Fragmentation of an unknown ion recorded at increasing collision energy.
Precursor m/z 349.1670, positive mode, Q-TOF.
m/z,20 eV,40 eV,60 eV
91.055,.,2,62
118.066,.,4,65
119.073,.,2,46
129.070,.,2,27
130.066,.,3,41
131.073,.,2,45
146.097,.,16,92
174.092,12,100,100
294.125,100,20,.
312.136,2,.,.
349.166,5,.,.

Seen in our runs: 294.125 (C17H16N3O2+) tops the low-energy scan, 174.092 (C11H12NO+) tops the high-energy scan.
{"adduct": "[M+H]+", "formula": "C20H20N4O2", "smiles": "C#CCNC(=O)c1ccc(NCc2cccc(N3CCCC3=O)c2)nc1", "name": "6-({[3-(2-oxopyrrolidin-1-yl)phenyl]methyl}amino)-N-(prop-2-yn-1-yl)pyridine-3-carboxamide"}
